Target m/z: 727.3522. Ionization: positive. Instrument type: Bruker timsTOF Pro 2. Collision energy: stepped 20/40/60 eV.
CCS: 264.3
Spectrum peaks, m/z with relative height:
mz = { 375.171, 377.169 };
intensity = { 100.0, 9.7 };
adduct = [2M+Na]+
formula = C18H28N2O3S
